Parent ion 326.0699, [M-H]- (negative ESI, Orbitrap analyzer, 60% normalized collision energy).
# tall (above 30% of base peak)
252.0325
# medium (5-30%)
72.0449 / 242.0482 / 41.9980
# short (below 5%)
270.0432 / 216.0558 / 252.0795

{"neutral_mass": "327.0775", "candidate_formulas": "C17H14ClN3O2 (-0.8 ppm), C8H16ClFN7O2P (-1.2 ppm), C11H18FNO7S (-5.0 ppm); 31 CHNOPSFCl formulas within 5 ppm", "formula": "C17H14ClN3O2", "smiles": "CCC(=O)Nc1ccccc1-c1nc2cc(Cl)ccc2[nH]c1=O"}
